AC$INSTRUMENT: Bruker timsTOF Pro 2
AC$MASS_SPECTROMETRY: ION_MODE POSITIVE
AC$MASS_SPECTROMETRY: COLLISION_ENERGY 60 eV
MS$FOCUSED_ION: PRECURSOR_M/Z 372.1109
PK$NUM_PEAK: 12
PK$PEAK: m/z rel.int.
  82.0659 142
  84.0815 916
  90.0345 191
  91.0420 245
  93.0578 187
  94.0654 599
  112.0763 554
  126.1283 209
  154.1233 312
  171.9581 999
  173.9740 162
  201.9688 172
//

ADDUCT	[M+Na]+
FORMULA	C15H19N5O3S
SMILES	CC1Cc2cc(S(=O)(=O)N3CCC(Cc4nnn[nH]4)C3)ccc2O1
NAME	5-({1-[(2-methyl-2,3-dihydro-1-benzofuran-5-yl)sulfonyl]pyrrolidin-3-yl}methyl)-1H-1,2,3,4-tetrazole
